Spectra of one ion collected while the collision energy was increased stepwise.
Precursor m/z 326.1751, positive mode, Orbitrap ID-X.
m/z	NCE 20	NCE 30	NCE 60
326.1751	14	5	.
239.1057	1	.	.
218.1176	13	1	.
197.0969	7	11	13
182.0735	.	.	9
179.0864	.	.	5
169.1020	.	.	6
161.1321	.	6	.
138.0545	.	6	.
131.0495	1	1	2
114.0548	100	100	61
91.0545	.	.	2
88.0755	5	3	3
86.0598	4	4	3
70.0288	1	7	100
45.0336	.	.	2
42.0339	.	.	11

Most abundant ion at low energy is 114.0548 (C5H8NO2+); at high energy it is 70.0288 (C3H4NO+).
Question: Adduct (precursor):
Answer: [M+H]+
Question: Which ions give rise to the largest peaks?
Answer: 218.1176 C13H16NO2+, 197.0969 C14H13O+, 114.0548 C5H8NO2+, 70.0288 C3H4NO+, 42.0339 C2H4N+
Question: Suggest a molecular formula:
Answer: C20H23NO3
Question: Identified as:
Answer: 5-methyl-2-[3-(4-morpholinyl)-3-oxo-1-phenylpropyl]phenol
Question: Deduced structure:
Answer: Cc1ccc(C(CC(=O)N2CCOCC2)c2ccccc2)c(O)c1
